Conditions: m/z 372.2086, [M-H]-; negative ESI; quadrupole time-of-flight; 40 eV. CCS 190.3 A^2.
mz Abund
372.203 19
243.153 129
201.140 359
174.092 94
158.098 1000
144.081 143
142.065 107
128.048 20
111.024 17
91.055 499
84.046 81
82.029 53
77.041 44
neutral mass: 373.2154
formula: C24H27N3O
rdbe: 13
smiles: O=C(CCc1c[nH]c2ccccc12)N1CCN(CC=Cc2ccccc2)CC1
